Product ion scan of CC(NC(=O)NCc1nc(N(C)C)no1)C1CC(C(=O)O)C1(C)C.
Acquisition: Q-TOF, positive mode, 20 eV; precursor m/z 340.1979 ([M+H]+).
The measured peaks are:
87.056,"2.6" (C3H7N2O+)|109.102,"7.2" (C8H13+)|114.067,"3.9" (C4H8N3O+)|126.067,"7.9" (C5H8N3O+)|137.096,"2.7" (C9H13O+)|143.093,"100.0" (C5H11N4O+)|154.123,"4.0" (C9H16NO+)
